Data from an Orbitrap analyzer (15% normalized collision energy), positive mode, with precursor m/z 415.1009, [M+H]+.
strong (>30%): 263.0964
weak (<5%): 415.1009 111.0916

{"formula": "C18H18N6O2S2", "fragments": "263.0964 C12H15N4OS+", "smiles": "c1cc(-c2noc(CN3CCN(Cc4nc(-c5ccsc5)no4)CC3)n2)cs1"}
